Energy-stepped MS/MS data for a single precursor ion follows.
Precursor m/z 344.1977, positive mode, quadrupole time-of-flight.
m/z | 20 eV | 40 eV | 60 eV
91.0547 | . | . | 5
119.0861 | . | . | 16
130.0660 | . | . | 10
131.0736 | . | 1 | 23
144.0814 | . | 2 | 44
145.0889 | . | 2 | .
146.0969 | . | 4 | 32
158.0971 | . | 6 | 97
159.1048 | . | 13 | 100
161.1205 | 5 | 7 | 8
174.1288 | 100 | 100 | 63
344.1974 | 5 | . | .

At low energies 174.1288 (C12H16N+) dominates the spectrum; 159.1048 (C11H13N+) does so at high energies.
Note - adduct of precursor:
[M+H]+
Based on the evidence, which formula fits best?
C19H25N3O3
Putative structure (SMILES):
COC1(c2nnc(CN3CCCc4ccc(C)c(C)c43)o2)CCOC1
